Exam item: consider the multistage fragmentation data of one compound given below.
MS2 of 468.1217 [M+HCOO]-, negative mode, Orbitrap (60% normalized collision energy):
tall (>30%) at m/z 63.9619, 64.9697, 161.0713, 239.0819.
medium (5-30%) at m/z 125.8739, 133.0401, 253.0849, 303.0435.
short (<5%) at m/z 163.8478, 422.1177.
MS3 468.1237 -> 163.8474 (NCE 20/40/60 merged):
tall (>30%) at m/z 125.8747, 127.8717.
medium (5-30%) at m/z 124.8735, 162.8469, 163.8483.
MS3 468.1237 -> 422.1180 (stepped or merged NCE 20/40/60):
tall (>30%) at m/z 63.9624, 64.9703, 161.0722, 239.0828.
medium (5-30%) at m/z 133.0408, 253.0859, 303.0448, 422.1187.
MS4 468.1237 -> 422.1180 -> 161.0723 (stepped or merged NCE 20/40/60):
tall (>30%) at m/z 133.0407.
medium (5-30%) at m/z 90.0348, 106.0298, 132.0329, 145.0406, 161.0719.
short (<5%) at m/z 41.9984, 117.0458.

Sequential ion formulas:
C23H22N3O6S- -(CH2O2)-> C22H20N3O4S-
1. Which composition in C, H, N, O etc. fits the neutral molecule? C22H21N3O4S
2. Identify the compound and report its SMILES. CCN1C(=O)c2cc(S(=O)(=O)NCc3cccc(C)c3)ccc2Oc2cccnc21
3. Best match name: 11-ethyl-N-(3-methylbenzyl)-10-oxo-10,11-dihydropyrido[3,2-b][1,4]benzoxazepine-8-sulfonamide
